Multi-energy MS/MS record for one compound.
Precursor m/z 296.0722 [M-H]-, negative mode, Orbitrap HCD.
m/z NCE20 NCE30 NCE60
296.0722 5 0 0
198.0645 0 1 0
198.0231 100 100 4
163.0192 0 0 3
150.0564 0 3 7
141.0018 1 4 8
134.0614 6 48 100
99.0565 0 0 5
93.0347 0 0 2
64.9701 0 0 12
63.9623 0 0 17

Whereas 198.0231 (C8H8NO3S-) is the most intense fragment under gentle conditions, 134.0614 (C8H8NO-) prevails under harsh ones.
1. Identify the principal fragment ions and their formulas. 198.0231 C8H8NO3S-; 134.0614 C8H8NO-; 64.9701 HO2S-; 63.9623 O2S-
2. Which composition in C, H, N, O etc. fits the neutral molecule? C12H15N3O4S
3. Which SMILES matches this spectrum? CNC(=O)c1cccc(S(=O)(=O)N2CCNC(=O)C2)c1
